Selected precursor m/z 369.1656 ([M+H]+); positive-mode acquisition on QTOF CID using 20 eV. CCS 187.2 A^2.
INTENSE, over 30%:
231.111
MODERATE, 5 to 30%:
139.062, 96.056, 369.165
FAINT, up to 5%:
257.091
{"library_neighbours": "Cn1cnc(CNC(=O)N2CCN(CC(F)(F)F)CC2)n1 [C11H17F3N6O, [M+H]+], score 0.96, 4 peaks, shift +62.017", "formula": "C16H19F3N6O", "precursor_ion": "C16H20F3N6O+", "smiles": "C(F)(F)(F)c1cccc(N2CCN(C(=O)NCc3ncn(C)n3)CC2)c1", "name": "N-[(1-methyl-1H-1,2,4-triazol-3-yl)methyl]-4-[3-(trifluoromethyl)phenyl]piperazine-1-carboxamide"}
